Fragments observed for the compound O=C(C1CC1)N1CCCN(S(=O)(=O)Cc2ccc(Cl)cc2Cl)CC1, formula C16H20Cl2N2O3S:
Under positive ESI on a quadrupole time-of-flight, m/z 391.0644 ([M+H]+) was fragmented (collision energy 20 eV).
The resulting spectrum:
126.092 77 C7H12NO+
158.977 843 C7H5Cl2+
167.118 163 C9H15N2O+
197.075 22 C9H13N2OS+
215.086 43 C9H15N2O2S+
259.077 29
284.061 71
323.039 240 C12H17Cl2N2O2S+
327.103 999
391.065 962 C16H21Cl2N2O3S+
